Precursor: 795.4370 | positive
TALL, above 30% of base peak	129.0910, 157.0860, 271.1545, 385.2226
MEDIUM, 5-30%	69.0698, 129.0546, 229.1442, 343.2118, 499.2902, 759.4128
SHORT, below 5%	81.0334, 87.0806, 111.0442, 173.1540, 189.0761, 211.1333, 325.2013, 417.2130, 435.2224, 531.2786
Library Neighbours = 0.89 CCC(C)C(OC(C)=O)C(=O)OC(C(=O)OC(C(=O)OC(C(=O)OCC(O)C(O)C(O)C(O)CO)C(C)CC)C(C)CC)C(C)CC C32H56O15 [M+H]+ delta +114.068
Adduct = [M+H]+
Neutral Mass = 794.4300
Formula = C38H66O17
Rdbe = 6
Smiles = CCC(C)C(OC(C)=O)C(=O)OC(C(=O)OC(C(=O)OC(C(=O)OC(C(=O)OCC(O)C(O)C(O)C(O)CO)C(C)CC)C(C)CC)C(C)CC)C(C)CC
Instrument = Orbitrap ID-X
Collision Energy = 15% (normalized)
